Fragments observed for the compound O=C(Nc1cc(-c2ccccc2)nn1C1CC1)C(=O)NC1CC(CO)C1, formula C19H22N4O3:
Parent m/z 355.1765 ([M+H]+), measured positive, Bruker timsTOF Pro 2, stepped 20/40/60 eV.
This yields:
# major (30-100%)
226.098 [C13H12N3O+]	355.177 [C19H23N4O3+]
# moderate (5-30%)
185.059	186.066 [C10H8N3O+]
# minor (0-5%)
198.067 [C11H8N3O+]	198.103 [C12H12N3+]
CCS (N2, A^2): 198.3
